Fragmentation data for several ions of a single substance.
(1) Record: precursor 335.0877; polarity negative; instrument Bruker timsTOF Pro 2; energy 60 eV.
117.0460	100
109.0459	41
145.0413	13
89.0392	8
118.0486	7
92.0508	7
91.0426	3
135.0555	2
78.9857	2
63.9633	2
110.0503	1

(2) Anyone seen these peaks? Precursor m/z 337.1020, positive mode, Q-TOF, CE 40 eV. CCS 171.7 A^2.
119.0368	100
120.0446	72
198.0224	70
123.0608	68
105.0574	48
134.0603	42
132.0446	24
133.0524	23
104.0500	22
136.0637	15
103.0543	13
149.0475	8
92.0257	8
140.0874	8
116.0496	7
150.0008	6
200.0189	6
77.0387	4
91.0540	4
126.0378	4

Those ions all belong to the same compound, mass 336.0950 from 335.0877 as [M-H]-, 336.0947 from 337.1020 as [M+H]+.
Question: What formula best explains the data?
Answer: C16H17FN2O3S
Question: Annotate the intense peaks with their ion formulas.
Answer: from the [M-H]- precursor, 145.0413 C8H5N2O-; 117.0460 C7H5N2-; 109.0459 C7H6F-; 92.0508 C6H6N-; 89.0392 C7H5-
Question: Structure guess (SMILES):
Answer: CS(=O)(=O)Nc1ccccc1C(=O)NCCc1cccc(F)c1
